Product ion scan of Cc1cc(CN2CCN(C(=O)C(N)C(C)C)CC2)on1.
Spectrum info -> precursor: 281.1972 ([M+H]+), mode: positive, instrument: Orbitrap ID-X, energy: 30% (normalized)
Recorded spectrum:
mz 182.129 abund 100 (C9H16N3O+)
mz 72.080 abund 63 (C4H10N+)
mz 99.091 abund 17 (C5H11N2+)
mz 55.054 abund 5 (C4H7+)
mz 96.044 abund 3 (C5H6NO+)
